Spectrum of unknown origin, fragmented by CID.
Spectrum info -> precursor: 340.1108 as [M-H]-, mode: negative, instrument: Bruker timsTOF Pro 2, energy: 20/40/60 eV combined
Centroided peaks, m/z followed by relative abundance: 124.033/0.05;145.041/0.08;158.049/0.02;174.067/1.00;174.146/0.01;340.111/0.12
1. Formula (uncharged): C18H16FN3O3
2. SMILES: COc1ccc(F)cc1CC(=O)NCc1nc2ccccc2c(=O)[nH]1
